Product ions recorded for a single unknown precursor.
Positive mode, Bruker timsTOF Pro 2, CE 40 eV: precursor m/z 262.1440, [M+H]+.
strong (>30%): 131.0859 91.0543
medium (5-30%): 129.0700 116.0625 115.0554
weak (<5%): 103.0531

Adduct [M+H]+ -> M = 262.1440 - 1.0073 = 261.1367 Da
Formula: C15H19NO3, +0.9 ppm, RDBE 7 (one of 9 candidates at 10 ppm).
Interpretation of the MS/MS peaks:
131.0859 C10H11+, loss of C5H9NO3
129.0700 C10H9+, loss of C5H11NO3
116.0625 C9H8+, loss of C6H12NO3
115.0554 C9H7+, loss of C6H13NO3
91.0543 C7H7+, loss of C8H13NO3
Structural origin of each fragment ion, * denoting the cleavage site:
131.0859 *C1(c2ccccc2C)CC1
129.0700 *C1(c2ccccc2C)CC1
116.0625 *c1ccccc1C1(*)CC1
115.0554 *c1ccccc1C1(*)CC1
Solution: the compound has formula C15H19NO3 and SMILES Cc1ccccc1C1(C(=O)N(C)CCC(=O)O)CC1.
